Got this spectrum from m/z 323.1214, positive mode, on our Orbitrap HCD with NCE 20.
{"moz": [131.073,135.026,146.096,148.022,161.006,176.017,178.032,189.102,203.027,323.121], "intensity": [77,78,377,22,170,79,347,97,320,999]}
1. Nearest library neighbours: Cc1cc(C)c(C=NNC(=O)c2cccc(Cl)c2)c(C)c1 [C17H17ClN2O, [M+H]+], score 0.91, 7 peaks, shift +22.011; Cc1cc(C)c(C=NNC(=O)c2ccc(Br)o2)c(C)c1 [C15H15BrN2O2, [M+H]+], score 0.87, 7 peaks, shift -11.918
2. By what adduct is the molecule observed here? [M+H]+
3. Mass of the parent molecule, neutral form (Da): 322.1140
4. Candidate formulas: C19H18N2OS (+0.4 ppm), C9H16F2N8OS (+1.7 ppm), C16H19FN2O2S (-3.1 ppm), C10H19ClN6O4 (-4.7 ppm); 29 CHNOPSFCl formulas within 5 ppm
5. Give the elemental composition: C19H18N2OS
6. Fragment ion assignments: 203.027 C10H7N2OS+, 189.102 C11H13N2O+, 178.032 C9H8NOS+, 176.017 C9H6NOS+, 161.006 C9H5OS+, 146.096 C10H12N+, 135.026 C8H7S+, 131.073 C9H9N+
7. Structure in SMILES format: Cc1cc(C)c(C=NNC(=O)c2csc3ccccc23)c(C)c1
